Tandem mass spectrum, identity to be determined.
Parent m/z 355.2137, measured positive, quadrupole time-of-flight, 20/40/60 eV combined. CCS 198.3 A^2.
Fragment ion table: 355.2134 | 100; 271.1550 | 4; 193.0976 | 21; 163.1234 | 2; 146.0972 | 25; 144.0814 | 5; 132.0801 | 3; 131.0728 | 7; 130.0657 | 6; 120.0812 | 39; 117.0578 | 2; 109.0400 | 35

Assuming [M+H]+, what neutral mass results? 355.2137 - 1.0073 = 354.2064 Da.
Mass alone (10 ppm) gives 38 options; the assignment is C20H26N4O2, error +2.4 ppm, RDBE 10.
Explaining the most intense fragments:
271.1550 C15H19N4O+, loss of C5H8O
193.0976 C10H13N2O2+, loss of C10H14N2
146.0972 C10H12N+, loss of C10H15N3O2
144.0814 C10H10N+, loss of C10H17N3O2
132.0801 C9H10N+, loss of C11H17N3O2
131.0728 C9H9N+, loss of C11H18N3O2
130.0657 C9H8N+, loss of C11H19N3O2
120.0812 C8H10N+, loss of C12H17N3O2
109.0400 C5H5N2O+, loss of C15H22N2O
Q: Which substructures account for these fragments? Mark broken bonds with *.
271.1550 *n1ncc(C(=O)N2CCCC(c3ccncc3)C2)c1C
193.0976 *C(=O)c1cnn(C2CCOCC2)c1C
146.0972 *CCCC(C*)c1ccncc1
144.0814 *CCCC(C*)c1ccncc1
Confirmed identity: 4-{1-[5-methyl-1-(oxan-4-yl)-1H-pyrazole-4-carbonyl]piperidin-3-yl}pyridine, C20H26N4O2, C1COCCC1n1ncc(C(=O)N2CCCC(c3ccncc3)C2)c1C
